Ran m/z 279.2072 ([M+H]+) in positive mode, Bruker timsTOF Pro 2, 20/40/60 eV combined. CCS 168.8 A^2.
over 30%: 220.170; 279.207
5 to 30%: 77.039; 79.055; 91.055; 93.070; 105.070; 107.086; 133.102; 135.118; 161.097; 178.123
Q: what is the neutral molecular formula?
C16H26N2O2
Can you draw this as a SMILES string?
CCCNC(=O)C12CC3CC(CC(NC(C)=O)(C3)C1)C2
